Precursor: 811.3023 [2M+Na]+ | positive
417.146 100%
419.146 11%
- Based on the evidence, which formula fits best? C19H26N2O5S
- Molecular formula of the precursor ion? C38H52N4NaO10S2+
- Which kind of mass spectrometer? Bruker timsTOF Pro 2
- Collision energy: stepped 20/40/60 eV
- Collision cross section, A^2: 273.7
